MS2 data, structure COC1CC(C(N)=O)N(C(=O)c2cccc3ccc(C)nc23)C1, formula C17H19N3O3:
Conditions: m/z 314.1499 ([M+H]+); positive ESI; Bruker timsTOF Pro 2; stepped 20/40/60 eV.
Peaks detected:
m=115.0547 i=38; m=142.0656 i=30; m=170.0606 i=100; m=269.1290 i=18; m=314.1503 i=17
CCS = 165.5
